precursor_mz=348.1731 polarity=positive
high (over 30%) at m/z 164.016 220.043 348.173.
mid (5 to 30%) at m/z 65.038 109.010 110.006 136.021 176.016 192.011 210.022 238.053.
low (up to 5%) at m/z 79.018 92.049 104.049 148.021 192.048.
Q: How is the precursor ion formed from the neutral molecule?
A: [M+H]+
Q: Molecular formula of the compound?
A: C18H25N3O2S
Q: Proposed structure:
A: CCn1ccc2sc(C)c(C(=O)N3CCN(C(C)C)CC3)c2c1=O
Q: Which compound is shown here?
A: 5-ETHYL-2-METHYL-3-[4-(PROPAN-2-YL)PIPERAZINE-1-CARBONYL]-4H,5H-THIENO[3,2-C]PYRIDIN-4-ONE
Q: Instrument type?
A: Orbitrap ID-X, MSn scans merged into one pseudo-MS2
Q: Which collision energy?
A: stepped or merged NCE 20/40/45/60
